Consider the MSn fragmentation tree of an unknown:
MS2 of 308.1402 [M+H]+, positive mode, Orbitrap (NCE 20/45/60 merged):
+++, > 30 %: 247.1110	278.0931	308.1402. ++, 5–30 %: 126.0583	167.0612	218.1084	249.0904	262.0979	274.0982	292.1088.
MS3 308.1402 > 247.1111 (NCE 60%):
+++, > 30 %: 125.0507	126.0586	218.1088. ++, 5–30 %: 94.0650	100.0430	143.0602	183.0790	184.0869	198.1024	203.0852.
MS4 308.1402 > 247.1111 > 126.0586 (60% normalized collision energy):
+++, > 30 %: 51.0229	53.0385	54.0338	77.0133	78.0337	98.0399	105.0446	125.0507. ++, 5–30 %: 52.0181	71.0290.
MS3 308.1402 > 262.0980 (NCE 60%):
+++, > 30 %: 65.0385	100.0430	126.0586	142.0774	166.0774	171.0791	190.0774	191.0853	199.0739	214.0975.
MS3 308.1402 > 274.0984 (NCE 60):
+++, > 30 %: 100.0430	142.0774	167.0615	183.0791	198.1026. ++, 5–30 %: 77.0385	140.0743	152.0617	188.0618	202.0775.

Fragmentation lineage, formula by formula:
C15H19FN3O3+ -(C2H5O2)-> C13H14FN3O+ -(C7H7NO)-> C6H7FN2+
C15H19FN3O3+ -(C2H6O)-> C13H13FN3O2+
C15H19FN3O3+ -(CH6O)-> C14H13FN3O2+
Q: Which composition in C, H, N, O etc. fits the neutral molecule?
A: C15H18FN3O3
Q: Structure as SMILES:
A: CCc1ncnc(Nc2cc(OC)c(OC)c(OC)c2)c1F
